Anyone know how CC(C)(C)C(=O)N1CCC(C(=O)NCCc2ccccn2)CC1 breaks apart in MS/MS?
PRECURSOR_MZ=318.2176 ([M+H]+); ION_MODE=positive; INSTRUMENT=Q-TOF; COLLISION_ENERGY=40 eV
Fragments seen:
78.034,2 C5H4N+
84.081,7 C5H10N+
94.066,5 C6H8N+
106.066,100 C7H8N+
112.076,27 C6H10NO+
123.092,30 C7H11N2+
139.087,3 C7H11N2O+
234.161,4 C13H20N3O+
Ion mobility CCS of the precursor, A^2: 171.7
